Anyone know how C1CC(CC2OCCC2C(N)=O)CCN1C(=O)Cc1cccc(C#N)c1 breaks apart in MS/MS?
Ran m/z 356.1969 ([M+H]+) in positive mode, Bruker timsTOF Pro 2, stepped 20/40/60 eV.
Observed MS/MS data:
| m/z | rel. int. | ion |
|---|---|---|
| 339.1705 | 100 | C20H23N2O3+ |
| 356.1972 | 96 | C20H26N3O3+ |
| 196.1339 | 72 | C11H18NO2+ |
| 116.0504 | 38 | C8H6N+ |
| 82.0654 | 14 | C5H8N+ |
| 110.0972 | 13 | C7H12N+ |
| 213.1599 | 12 | C11H21N2O2+ |
| 69.0339 | 10 | C4H5O+ |
Collision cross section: 178.9
